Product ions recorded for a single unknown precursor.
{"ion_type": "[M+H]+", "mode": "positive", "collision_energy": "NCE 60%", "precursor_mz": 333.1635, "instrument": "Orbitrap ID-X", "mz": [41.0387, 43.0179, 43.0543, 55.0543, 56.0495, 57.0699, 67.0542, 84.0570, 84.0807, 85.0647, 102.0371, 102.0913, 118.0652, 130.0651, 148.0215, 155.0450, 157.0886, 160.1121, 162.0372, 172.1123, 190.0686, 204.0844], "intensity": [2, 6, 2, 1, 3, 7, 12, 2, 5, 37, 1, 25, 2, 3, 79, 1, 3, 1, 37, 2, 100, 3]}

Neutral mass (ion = [M+H]+): 333.1635 - 1.0073 = 332.1562 Da.
Taking C18H24N2O2S from the 27 candidates at 5 ppm (+1.1 ppm error, RDBE 8).
Fragments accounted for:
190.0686 C11H12NS+, loss of C7H13NO2
162.0372 C9H8NS+, loss of C9H17NO2
148.0215 C8H6NS+, loss of C10H19NO2
102.0913 C5H12NO+, loss of C13H13NOS
85.0647 C5H9O+, loss of C13H16N2OS
84.0807 C5H10N+, loss of C13H15NO2S
67.0542 C5H7+, loss of C13H18N2O2S
57.0699 C4H9+, loss of C14H16N2O2S; butyl cation
43.0179 C2H3O+, loss of C16H22N2OS
Taken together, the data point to C1CCOC1CNC(=O)CSc1cn(CCC)c2ccccc12 (C18H24N2O2S).
